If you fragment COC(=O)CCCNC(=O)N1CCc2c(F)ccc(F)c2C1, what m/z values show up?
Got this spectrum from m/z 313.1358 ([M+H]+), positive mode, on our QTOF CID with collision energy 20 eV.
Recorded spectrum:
100.076; 5 <C5H10NO+> / 101.060; 3 <C5H9O2+> / 112.040; 14 <C5H6NO2+> / 144.066; 20 <C6H10NO3+> / 153.051; 7 <C9H7F2+> / 170.078; 45 <C9H10F2N+> / 196.057; 100 <C10H8F2NO+> / 281.110; 4 <C14H15F2N2O2+> / 313.136; 9 <C15H19F2N2O3+>
